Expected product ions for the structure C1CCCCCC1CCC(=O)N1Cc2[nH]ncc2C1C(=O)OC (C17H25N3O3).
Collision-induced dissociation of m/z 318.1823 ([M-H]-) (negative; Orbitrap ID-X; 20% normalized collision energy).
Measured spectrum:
low abundance, below 5% at m/z 286.1562 [C16H20N3O2-] 258.1606 [C15H20N3O-] 166.0617 [C7H8N3O2-].
less abundant, 5-30% at m/z 134.0355 [C6H4N3O-] 106.0406 [C5H4N3-].
abundant, above 30% of base peak at m/z 318.1824 [C17H24N3O3-].
